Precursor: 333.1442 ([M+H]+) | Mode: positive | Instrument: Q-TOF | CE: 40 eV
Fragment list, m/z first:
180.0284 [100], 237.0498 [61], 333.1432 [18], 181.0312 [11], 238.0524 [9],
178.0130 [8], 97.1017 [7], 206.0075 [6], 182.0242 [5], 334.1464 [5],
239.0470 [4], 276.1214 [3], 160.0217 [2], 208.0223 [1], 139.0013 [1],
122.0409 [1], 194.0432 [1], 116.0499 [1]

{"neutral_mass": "332.1359", "precursor_ion": "C18H22FN2OS+", "fragments": "97.1017 C7H13+", "formula": "C18H21FN2OS", "rdbe": "9", "groups": "amide, benzene ring, thiazole, aryl fluoride", "smiles": "CN(C(=O)c1cnc(-c2ccccc2F)s1)C1CCCCCC1", "name": "N-cycloheptyl-2-(2-fluorophenyl)-N-methyl-1,3-thiazole-5-carboxamide"}
